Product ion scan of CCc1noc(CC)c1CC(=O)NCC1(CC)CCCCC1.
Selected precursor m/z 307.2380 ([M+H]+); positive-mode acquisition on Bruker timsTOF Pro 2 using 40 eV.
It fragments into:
strong (>30%): 138.0919
medium (5-30%): 307.2397 140.1076 110.0605 84.0818 83.0858 110.0966 82.0658
CCS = 183.2
